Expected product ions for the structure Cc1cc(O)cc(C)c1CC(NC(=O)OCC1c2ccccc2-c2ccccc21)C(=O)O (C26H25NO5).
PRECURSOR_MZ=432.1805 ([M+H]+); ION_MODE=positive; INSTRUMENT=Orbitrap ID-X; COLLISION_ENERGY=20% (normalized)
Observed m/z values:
peak | M/Z | rel. int. | Ion
1 | 88.075 | 4 | 
2 | 147.080 | 5 | C10H11O+
3 | 151.075 | 5 | C9H11O2+
4 | 164.107 | 14 | C10H14NO+
5 | 179.085 | 100 | C14H11+
6 | 193.086 | 71 | C11H13O3+
7 | 208.096 | 6 | C11H14NO3+
8 | 210.112 | 34 | C11H16NO3+
9 | 345.090 | 4 | 
10 | 371.163 | 2 | C25H23O3+
